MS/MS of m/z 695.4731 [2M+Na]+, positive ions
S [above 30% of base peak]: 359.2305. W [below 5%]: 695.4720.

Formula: C19H32N2O3
Instrument: Bruker timsTOF Pro 2
Collision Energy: stepped 20/40/60 eV
Ccs: 264.1
